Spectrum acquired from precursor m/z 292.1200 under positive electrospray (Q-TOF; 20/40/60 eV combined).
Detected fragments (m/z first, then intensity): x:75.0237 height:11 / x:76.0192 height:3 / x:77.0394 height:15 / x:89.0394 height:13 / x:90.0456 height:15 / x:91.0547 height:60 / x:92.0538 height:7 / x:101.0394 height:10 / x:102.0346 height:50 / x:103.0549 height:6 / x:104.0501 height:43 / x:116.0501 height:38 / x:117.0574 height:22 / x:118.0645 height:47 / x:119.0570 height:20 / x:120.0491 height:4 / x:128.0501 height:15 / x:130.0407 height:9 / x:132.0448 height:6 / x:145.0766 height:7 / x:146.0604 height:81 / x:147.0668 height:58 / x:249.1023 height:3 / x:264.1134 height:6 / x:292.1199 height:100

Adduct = [M+H]+
Diagnostic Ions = 77.0394 = phenyl
Formula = C16H13N5O
Rdbe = 13
Groups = nitrile; benzene ring
Name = 3-[2-(5-phenyl-2H-1,2,3,4-tetrazol-2-yl)ethoxy]benzonitrile
Smiles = N#Cc1cccc(OCCn2nnc(-c3ccccc3)n2)c1
